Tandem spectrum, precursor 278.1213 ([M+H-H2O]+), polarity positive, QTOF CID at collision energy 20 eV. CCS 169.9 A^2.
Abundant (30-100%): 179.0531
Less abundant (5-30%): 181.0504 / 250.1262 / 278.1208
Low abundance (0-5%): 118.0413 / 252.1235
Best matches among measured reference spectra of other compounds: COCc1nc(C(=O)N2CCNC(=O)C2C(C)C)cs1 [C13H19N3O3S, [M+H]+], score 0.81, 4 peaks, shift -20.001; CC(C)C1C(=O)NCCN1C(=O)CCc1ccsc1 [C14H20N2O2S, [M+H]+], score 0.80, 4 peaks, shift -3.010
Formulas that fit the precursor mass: C15H21NO3S (+1.3 ppm), C11H21NO8 (-7.2 ppm), C7H17F4N5O3 (-7.3 ppm), C13H20F3NOS (+9.5 ppm); 22 CHNOPSFCl formulas within 10 ppm
Which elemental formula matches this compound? C15H21NO3S
Major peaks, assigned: 250.1262 C14H20NOS+, 179.0531 C10H11OS+
What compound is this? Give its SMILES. CCSCc1ccc(C(=O)NCC(C)(C)C(=O)O)cc1
